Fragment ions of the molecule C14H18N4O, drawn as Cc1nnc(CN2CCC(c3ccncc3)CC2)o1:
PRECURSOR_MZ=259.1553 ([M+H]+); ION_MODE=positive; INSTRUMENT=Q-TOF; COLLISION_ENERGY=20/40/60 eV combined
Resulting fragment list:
large, 30-100%: 175.124 [C11H15N2+]
medium, 5-30%: 132.082 [C9H10N+]; 160.100 [C10H12N2+]; 130.066 [C9H8N+]; 117.058 [C8H7N+]; 259.156 [C14H19N4O+]
small, 0-5%: 144.082 [C10H10N+]; 80.051 [C5H6N+]
CCS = 160.0
